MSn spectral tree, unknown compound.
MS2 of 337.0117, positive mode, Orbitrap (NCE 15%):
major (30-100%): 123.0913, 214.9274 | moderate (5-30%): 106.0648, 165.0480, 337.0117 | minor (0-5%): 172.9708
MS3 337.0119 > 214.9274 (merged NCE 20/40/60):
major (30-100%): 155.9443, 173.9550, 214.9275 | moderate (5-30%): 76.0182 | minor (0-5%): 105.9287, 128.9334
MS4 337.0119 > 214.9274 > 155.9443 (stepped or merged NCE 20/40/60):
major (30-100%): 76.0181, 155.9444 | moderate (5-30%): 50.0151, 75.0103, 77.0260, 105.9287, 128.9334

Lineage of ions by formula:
C13H14BrN4S+ -(C7H10N2)-> C6H4BrN2S+ -(CHNS)-> C5H3BrN+
- Anyone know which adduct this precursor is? [M+H]+
- Suggest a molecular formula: C13H13BrN4S
- SMILES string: SC(=NCCc1ccccn1)Nc1ccc(Br)cn1
